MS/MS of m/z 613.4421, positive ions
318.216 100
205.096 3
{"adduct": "[2M+Na]+", "formula": "C16H29N3O2", "smiles": "CC1CC(C)CN(C(=O)NCCC(=O)N2CCCCC2)C1", "instrument": "Bruker timsTOF Pro 2", "collision_energy": "40 eV", "ccs": "252.1"}
